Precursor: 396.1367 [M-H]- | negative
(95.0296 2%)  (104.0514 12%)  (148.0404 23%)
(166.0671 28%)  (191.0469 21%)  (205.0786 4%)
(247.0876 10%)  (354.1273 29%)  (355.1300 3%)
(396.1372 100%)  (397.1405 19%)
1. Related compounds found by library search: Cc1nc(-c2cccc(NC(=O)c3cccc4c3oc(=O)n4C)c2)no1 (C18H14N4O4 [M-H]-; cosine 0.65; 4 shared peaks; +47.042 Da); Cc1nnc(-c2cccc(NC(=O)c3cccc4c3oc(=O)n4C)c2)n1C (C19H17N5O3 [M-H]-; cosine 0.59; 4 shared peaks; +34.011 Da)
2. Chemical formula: C21H20FN3O4
3. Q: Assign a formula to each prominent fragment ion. 354.1273 C19H17FN3O3-; 247.0876 C16H11N2O-; 205.0786 C11H10FN2O-; 166.0671 C9H9FNO-; 148.0404 C8H6NO2-
4. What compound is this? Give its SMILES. CC(=O)N1CCC(NC(=O)c2cccc3c2oc(=O)n3C)c2ccc(F)cc2C1
5. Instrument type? Bruker timsTOF Pro 2
6. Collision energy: 20/40/60 eV combined
7. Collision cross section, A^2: 197.2
